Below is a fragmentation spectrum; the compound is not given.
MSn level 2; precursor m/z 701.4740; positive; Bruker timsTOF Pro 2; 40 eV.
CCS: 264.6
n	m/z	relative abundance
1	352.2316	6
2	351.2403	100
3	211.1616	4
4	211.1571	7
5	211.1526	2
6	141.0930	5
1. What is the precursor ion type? [2M+H]+
2. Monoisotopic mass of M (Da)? 350.2318
3. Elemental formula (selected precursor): C36H61N8O6+
4. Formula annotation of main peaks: 351.2403 C18H31N4O3+; 211.1571 C10H19N4O+; 141.0930 C8H13O2+
5. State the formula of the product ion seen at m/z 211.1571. C10H19N4O+
6. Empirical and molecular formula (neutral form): C18H30N4O3
7. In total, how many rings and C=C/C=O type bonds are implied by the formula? 6
8. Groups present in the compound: amide
9. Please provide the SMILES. Cn1c(CC2CCCCC2NC(=O)CCC2CCOCC2)n[nH]c1=O
10. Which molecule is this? N-[(1R,2R)-2-[(4-methyl-5-oxo-4,5-dihydro-1H-1,2,4-triazol-3-yl)methyl]cyclohexyl]-3-(oxan-4-yl)propanamide
